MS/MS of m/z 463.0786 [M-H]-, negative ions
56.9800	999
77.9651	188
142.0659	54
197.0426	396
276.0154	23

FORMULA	C24H20N2O4S2
PRECURSOR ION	C24H19N2O4S2-
SMILES	Cc1ccc(C#Cc2ccc(S(=O)(=O)NC(Cc3c[nH]c4ccccc34)C(=O)O)s2)cc1
INSTRUMENT	Orbitrap ID-X
COLLISION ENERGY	NCE 60
